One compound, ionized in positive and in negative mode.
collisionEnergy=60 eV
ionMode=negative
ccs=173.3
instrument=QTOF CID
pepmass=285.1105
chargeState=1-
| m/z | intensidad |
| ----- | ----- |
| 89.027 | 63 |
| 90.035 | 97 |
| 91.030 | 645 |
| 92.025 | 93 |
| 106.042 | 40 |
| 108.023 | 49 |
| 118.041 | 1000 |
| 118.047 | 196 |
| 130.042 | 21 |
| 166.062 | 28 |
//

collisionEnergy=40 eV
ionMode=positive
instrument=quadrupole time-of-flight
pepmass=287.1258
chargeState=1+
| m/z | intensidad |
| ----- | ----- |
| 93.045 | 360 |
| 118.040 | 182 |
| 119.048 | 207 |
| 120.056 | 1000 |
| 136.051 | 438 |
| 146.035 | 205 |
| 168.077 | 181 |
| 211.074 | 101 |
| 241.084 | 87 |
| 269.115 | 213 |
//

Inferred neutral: 286.1178 from 285.1105 as [M-H]-, 286.1185 from 287.1258 as [M+H]+
Neutral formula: C13H14N6O2. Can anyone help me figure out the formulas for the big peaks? from the [M+H]+ precursor, 269.115 C13H13N6O+, 146.035 C7H4N3O+, 136.051 C6H6N3O+, 120.056 C6H6N3+, 93.045 C5H5N2+. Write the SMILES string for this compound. COCCn1ccc(NC(=O)c2ccc3nncn3c2)n1.
